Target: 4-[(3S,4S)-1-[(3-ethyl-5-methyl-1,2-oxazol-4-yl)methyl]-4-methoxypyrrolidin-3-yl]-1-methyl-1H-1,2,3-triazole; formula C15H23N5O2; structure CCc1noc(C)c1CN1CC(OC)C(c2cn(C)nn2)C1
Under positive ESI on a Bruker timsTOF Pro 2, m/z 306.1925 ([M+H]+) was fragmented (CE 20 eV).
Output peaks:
96.0448(0.28), 108.0686(0.02), 124.0760(0.14), 126.0918(0.03), 181.1089(0.06), 183.1244(1.00), 306.1929(0.25)
CCS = 173.2
